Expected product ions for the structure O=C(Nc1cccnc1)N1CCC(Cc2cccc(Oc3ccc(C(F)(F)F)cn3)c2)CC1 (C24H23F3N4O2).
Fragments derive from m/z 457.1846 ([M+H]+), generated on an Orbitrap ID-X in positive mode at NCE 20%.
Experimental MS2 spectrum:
**big peaks, > 30 %** 121.0394; 337.1526; 363.1317; 457.1852
**mid-size peaks, 5–30 %** 345.1220
